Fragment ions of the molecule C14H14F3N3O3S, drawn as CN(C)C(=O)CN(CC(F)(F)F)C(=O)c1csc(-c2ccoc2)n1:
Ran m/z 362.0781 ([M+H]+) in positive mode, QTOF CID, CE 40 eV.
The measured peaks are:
| peak_mz | rel. int. |
| :--- | :--- |
| 106.029 | 2 |
| 150.001 | 5 |
| 177.996 | 100 |
| 179.992 | 5 |
Collision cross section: 171.8
